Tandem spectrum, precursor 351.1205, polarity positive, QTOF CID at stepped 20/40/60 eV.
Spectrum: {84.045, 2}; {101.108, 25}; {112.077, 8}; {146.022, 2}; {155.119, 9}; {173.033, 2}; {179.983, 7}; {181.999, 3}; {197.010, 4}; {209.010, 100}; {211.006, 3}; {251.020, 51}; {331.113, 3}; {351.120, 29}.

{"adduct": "[M+H]+", "formula": "C14H18ClF3N4O", "smiles": "O=C(CCNc1ncc(C(F)(F)F)cc1Cl)N1CCCNCC1"}
